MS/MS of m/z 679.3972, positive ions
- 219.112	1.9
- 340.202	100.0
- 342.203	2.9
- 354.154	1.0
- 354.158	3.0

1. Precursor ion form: [2M+H]+
2. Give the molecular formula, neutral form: C20H25N3O2
3. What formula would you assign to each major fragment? 340.202 C20H26N3O2+
4. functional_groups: amide, tertiary amine, benzene ring
5. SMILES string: c1ccc(NC(=O)CNC(=O)c2ccc(CN(C)C)cc2)c(CC)c1
6. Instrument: Bruker timsTOF Pro 2
7. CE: 20 eV
8. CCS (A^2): 261.1
